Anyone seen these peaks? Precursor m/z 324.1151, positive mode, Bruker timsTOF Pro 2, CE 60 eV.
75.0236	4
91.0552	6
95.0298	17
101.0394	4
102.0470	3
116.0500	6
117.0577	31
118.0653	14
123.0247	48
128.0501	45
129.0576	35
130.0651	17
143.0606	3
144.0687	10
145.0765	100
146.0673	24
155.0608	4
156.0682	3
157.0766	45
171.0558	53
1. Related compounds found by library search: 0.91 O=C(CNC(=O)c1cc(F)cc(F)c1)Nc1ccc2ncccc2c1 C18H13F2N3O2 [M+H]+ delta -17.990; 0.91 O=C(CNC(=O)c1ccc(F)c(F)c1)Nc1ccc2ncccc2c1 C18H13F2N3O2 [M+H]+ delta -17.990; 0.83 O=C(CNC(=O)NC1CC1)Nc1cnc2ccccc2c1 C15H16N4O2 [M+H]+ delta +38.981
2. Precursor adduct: [M+H]+
3. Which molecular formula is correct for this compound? C18H14FN3O2
4. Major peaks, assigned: 171.0558 C10H7N2O+, 145.0765 C9H9N2+, 129.0576 C9H7N+, 123.0247 C7H4FO+, 117.0577 C8H7N+
5. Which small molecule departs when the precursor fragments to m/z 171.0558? C8H8FNO
6. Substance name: 2-[(2-fluorophenyl)formamido]-N-(quinolin-6-yl)acetamide
7. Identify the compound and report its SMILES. O=C(CNC(=O)c1ccccc1F)Nc1ccc2ncccc2c1
